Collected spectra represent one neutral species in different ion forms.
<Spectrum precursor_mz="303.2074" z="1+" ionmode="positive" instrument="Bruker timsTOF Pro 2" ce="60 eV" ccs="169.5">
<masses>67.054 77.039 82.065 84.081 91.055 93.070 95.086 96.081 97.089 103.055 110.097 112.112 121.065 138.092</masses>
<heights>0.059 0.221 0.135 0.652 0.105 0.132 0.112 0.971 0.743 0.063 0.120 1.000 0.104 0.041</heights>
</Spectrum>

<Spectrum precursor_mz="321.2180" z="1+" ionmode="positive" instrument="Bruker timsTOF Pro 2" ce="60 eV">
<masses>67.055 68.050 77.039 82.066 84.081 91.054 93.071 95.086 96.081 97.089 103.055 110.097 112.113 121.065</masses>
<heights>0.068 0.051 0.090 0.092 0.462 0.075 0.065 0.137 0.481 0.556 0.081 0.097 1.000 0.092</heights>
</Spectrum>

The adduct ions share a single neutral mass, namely 320.2107 from 303.2074 as [M+H-H2O]+; 320.2107 from 321.2180 as [M+H]+.
FORMULA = C18H28N2O3
FRAGMENTS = from the [M+H]+ precursor, 112.113 C7H14N+, 97.089 C6H11N+, 96.081 C6H10N+, 95.086 C7H11+, 84.081 C5H10N+
SMILES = O=C(NCCc1cccc(OCC)c1)N1CCCC1C(C)(C)O
